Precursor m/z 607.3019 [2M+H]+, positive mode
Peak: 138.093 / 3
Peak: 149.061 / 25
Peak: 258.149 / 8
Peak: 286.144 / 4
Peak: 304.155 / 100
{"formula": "C17H21NO4", "fragments": "304.155 C17H22NO4+, 258.149 C16H20NO2+, 149.061 C9H9O2+", "groups": "carboxylic acid, amide, methoxy, benzene ring, pyrrolidine", "smiles": "COCc1ccc(C(=O)N2CC3CCCC3(C(=O)O)C2)cc1", "name": "(3aS,6aR)-2-[4-(methoxymethyl)benzoyl]-octahydrocyclopenta[c]pyrrole-3a-carboxylic acid", "instrument": "Bruker timsTOF Pro 2", "collision_energy": "40 eV", "ccs": "237.8"}
